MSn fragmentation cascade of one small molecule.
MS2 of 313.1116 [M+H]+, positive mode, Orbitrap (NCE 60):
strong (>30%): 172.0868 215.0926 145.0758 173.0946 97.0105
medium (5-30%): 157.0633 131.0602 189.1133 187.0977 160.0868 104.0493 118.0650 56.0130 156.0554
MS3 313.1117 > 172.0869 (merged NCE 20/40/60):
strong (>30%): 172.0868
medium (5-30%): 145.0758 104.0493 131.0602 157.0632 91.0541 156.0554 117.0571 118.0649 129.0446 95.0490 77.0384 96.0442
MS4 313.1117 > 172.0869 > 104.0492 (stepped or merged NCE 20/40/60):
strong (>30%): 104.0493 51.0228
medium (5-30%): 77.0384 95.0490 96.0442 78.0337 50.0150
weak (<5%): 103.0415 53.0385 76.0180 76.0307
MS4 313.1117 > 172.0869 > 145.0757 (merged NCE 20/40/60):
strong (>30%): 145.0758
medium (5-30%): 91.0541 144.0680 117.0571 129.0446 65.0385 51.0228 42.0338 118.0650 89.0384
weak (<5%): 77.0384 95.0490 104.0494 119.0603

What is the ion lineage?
C16H17N4OS+ -(C6H7NOS)-> C10H10N3+ -(CHN)-> C9H9N2+
Formula: C16H16N4OS
Structure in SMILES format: Cn1cc(-c2cncc(CNC(=O)Cc3ccsc3)c2)cn1
